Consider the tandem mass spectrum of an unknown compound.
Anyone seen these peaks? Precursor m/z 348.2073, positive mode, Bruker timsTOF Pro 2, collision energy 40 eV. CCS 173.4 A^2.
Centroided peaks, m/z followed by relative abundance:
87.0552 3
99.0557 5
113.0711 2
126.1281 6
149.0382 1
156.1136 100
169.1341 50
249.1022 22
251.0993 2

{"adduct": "[M+H]+", "formula": "C14H29N5O3S", "smiles": "CNS(=O)(=O)N1CCN(C(=O)NCCN2CCC(C)CC2)CC1"}
